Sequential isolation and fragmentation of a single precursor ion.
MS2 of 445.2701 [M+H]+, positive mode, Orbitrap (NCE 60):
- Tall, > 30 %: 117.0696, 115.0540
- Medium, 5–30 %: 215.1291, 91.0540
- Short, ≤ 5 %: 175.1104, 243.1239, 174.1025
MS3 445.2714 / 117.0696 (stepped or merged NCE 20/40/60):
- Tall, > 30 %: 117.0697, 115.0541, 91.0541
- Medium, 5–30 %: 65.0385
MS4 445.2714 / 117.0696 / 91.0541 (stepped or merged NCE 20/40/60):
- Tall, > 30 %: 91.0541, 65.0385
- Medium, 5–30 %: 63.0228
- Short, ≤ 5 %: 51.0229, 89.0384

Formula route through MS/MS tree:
C26H33N6O+, minus C17H24N6O gives C9H9+, minus C2H2 gives C7H7+
Deduce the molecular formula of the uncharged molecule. C26H32N6O
Write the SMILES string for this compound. Cc1cc(C)nc(-n2nc(C)c(CC(=O)N3CCN(CC=Cc4ccccc4)CC3)c2C)n1
